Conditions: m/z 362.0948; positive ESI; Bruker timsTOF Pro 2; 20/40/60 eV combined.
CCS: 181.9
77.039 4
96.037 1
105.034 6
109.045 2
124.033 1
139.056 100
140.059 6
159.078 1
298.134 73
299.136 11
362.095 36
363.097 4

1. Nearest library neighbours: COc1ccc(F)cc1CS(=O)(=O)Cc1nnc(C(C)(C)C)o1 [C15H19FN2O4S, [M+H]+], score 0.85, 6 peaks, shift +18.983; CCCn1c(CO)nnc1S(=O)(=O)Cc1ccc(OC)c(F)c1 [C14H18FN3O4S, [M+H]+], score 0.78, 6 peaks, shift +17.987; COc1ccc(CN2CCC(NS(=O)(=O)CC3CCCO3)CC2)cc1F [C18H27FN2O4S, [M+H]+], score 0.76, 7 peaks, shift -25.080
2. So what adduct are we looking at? [M+Na]+
3. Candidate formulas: C15H18FN3O3S (+0.9 ppm), C17H22ClNO2S (-1.2 ppm), C11H20ClFN5O2P (+8.4 ppm), C20H18ClNO2 (+8.8 ppm); 73 CHNOPSFCl formulas within 10 ppm
4. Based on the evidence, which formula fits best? C15H18FN3O3S
5. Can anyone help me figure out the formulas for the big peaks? 139.056 C8H8FO+, 105.034 C7H5O+, 77.039 C6H5+
6. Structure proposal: C1CCCn2c(nnc2S(=O)(=O)Cc2ccc(OC)c(F)c2)C1
